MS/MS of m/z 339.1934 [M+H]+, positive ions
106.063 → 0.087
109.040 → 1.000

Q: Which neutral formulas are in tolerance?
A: C15H31FN2OS2 (-0.2 ppm), C18H22N6O (+1.8 ppm), C17H35ClS2 (-2.2 ppm), C14H27FN2O6 (+2.4 ppm), C15H26N6OS (-8.2 ppm); 36 CHNOPSFCl formulas within 10 ppm
Q: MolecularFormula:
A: C18H22N6O
Q: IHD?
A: 11
Q: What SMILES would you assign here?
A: CCC(CC)n1ncc(C(=O)Nc2cccc(-c3cn[nH]n3)c2)c1C
Q: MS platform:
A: Bruker timsTOF Pro 2
Q: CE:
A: 40 eV
Q: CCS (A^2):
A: 275.4
